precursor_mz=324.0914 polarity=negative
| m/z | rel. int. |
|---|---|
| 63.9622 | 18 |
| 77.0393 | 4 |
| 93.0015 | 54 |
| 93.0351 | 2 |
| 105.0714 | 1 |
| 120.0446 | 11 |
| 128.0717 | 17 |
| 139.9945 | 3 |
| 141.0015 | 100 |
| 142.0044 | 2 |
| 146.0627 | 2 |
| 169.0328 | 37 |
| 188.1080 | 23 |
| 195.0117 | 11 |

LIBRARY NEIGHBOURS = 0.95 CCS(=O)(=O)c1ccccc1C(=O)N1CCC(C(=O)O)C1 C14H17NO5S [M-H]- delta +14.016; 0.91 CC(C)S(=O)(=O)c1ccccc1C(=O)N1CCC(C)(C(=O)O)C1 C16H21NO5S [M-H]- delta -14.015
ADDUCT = [M-H]-
CANDIDATE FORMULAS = C13H13F2N5O3 (+0.1 ppm), C15H19NO5S (+0.9 ppm), C16H21ClNO2P (-3.6 ppm), C19H11N5O (+7.1 ppm), C11H15N7O3S (+9.1 ppm); 58 CHNOPSFCl formulas within 10 ppm
FORMULA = C15H19NO5S
FRAGMENTS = 188.1080 C12H14NO-, 169.0328 C8H9O2S-, 141.0015 C6H5O2S-, 93.0015 C2H5O2S-, 63.9622 O2S-
SMILES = CCS(=O)(=O)c1ccccc1C(=O)N1CCC(C)(C(=O)O)C1
INSTRUMENT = Bruker timsTOF Pro 2
COLLISION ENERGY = 40 eV
CCS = 187.4
